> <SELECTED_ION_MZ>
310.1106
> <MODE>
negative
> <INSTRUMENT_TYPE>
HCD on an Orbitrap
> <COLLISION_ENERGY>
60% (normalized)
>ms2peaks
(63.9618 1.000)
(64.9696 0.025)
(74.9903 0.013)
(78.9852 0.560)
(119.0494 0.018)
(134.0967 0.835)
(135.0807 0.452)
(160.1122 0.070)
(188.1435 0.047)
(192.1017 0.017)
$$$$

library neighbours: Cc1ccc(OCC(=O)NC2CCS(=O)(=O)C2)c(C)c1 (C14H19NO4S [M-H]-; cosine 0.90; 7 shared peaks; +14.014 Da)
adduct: [M-H]-
neutral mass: 311.1191
formula: C15H21NO4S
precursor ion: C15H20NO4S-
smiles: CC(C)c1ccc(OCC(=O)NC2CCS(=O)(=O)C2)cc1
